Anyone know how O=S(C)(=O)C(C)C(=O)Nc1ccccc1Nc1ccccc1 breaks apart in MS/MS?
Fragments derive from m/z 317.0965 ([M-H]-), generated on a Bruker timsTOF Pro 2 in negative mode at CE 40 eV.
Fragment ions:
63.964 | 6; 73.983 | 4; 78.987 | 50; 91.994 | 21; 107.018 | 53; 132.033 | 7; 133.041 | 12; 166.065 | 2
183.093 | 26; 209.073 | 100
